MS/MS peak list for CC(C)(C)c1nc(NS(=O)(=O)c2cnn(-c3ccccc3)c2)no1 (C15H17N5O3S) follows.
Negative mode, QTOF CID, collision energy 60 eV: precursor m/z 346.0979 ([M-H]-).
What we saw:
{"mz_array": [92.050,116.051,141.046,143.062,247.029],
 "intensity_array": [82.4,58.0,14.1,100.0,2.7]}
